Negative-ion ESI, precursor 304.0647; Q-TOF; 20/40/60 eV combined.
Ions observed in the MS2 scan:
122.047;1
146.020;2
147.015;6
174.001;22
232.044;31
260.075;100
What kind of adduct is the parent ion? [M-H]-
Anyone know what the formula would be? C15H15NO4S
Structure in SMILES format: COC1(C(=O)Nc2ccc3sc(C(=O)O)cc3c2)CCC1
